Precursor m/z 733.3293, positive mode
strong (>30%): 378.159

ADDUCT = [2M+Na]+
NEUTRAL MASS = 355.1696
FORMULA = C20H22FN3O2
FRAGMENTS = 378.159 C20H22FN3NaO2+
INSTRUMENT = Bruker timsTOF Pro 2
COLLISION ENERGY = 60 eV
CCS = 265.1
